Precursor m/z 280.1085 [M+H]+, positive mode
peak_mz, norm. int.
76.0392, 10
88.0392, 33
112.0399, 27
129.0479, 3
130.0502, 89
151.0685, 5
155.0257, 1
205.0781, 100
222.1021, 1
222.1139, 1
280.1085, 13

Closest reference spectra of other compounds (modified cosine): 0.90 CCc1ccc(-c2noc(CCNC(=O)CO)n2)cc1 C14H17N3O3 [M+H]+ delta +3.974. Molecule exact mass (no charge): 279.1019. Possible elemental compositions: C10H19Cl2N5 (-1.9 ppm), C13H14FN3O3 (-2.5 ppm), C8H17N5O4S (+3.9 ppm), C8H17F4N3OS (-5.8 ppm), C10H18ClN3O4 (+9.5 ppm); 24 CHNOPSFCl formulas within 10 ppm. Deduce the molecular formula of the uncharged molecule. C13H14FN3O3. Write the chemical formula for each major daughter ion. 205.0781 C11H10FN2O+, 151.0685 C8H8FN2+, 88.0392 C3H6NO2+, 76.0392 C2H6NO2+. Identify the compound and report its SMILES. Cc1ccc(-c2noc(CCNC(=O)CO)n2)cc1F. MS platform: Bruker timsTOF Pro 2. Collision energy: 20 eV. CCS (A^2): 162.6.
